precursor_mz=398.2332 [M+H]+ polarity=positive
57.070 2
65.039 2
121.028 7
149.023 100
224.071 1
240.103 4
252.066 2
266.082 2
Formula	C24H31NO4
Smiles	CCCCCCOC(=O)c1ccccc1C(=O)c1ccc(N(CC)CC)cc1O
Name	Diethylamino hydroxybenzoyl hexyl benzoate
Instrument	Orbitrap ID-X
Collision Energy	NCE 60%
